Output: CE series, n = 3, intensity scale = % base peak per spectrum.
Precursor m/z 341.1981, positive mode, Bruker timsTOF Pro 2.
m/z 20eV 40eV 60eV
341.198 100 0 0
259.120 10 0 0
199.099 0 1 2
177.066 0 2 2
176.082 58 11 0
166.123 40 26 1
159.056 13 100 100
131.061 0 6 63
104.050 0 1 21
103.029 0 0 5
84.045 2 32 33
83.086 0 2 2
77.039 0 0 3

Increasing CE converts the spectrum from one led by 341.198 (C19H25N4O2+) to one led by 159.056 (C9H7N2O+).
Adduct: [M+H]+
Formula: C19H24N4O2
Smiles: Cc1cccc2nc(C(=O)NC3CC(=O)N(C4CCCCC4)C3)cn12
Name: N-(1-cyclohexyl-5-oxopyrrolidin-3-yl)-5-methylimidazo[1,2-a]pyridine-2-carboxamide
